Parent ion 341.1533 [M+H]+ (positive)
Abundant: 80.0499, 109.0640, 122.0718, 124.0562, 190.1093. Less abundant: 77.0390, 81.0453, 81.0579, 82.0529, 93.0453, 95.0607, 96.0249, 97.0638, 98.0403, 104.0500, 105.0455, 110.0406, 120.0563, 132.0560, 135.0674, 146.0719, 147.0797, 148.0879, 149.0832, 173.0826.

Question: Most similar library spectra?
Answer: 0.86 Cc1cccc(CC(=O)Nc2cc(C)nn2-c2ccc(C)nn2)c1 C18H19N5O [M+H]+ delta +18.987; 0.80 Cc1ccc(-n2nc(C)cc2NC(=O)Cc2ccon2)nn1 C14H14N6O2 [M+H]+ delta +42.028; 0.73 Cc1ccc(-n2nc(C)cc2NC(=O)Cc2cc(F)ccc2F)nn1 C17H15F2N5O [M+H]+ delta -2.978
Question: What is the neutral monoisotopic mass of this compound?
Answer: 340.1448
Question: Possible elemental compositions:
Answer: C16H30ClFS2 (-0.4 ppm), C17H17FN6O (+3.6 ppm), C17H25FN2S2 (+5.0 ppm); 57 CHNOPSFCl formulas within 10 ppm
Question: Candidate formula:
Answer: C17H17FN6O
Question: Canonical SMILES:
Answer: Cc1ccc(-n2nc(C)cc2NC(=O)CCc2cncc(F)c2)nn1
Question: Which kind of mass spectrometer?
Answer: Bruker timsTOF Pro 2
Question: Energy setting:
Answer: 60 eV
